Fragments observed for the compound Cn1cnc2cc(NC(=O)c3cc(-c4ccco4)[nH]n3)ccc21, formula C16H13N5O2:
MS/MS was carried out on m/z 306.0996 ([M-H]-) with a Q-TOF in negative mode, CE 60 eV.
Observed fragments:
65.014:7 65.998:9 91.028:6 92.013:100 104.037:9 133.040:5 158.039:9 158.063:9 224.055:6
CCS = 179.4
